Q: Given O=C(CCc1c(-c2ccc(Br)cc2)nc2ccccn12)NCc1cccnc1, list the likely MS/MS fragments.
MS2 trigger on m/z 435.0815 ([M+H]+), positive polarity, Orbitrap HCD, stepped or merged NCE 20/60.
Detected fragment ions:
# peak_mz	Height
92.0495	0.02
205.0763	0.26
206.0840	1.00
207.0914	0.05
285.0025	0.46
286.0102	0.10
299.0182	0.02
435.0815	0.43
